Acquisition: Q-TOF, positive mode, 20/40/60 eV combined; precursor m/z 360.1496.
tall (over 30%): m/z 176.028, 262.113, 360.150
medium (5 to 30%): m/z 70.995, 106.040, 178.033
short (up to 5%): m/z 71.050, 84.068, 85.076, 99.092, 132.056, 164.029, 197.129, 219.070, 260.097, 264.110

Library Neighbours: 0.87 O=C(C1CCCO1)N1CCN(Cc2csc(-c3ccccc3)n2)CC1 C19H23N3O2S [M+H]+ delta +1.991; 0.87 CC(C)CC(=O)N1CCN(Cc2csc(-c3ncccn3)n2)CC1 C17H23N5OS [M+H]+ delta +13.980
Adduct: [M+H]+
Neutral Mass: 359.1416
Candidate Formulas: C11H20F3N5O5 (+1.9 ppm), C17H21N5O2S (+2.0 ppm), C16H26Cl2F3N (+8.0 ppm), C21H23ClFNO (-8.1 ppm); 71 CHNOPSFCl formulas within 10 ppm
Formula: C17H21N5O2S
Precursor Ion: C17H22N5O2S+
Groups: amide; tertiary amine; piperazine; thiazole; pyrimidine
Smiles: O=C(C1CCCO1)N1CCN(Cc2csc(-c3ncccn3)n2)CC1
